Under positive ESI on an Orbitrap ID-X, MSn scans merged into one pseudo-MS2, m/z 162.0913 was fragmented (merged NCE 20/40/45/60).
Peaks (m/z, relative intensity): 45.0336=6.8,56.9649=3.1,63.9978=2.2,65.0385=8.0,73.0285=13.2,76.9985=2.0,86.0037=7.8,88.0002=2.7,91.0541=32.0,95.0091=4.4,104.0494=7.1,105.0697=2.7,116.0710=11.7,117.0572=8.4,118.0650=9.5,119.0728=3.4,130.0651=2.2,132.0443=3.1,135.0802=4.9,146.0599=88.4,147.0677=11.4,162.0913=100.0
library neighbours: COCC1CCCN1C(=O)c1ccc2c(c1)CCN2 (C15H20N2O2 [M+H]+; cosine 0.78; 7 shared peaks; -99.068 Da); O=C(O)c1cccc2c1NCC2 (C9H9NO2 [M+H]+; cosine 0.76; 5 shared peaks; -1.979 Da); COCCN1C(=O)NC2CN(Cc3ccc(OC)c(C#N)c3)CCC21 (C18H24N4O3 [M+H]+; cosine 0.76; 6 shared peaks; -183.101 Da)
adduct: [M+H-2H2O]+
neutral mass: 197.1052
formula: C10H15NO3
precursor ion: C10H12NO+
fragments: 147.0677 C9H9NO+; 146.0599 C9H8NO+; 91.0541 C7H7+
smiles: O=C(O)C1CC(=O)N(C2CCCC2)C1
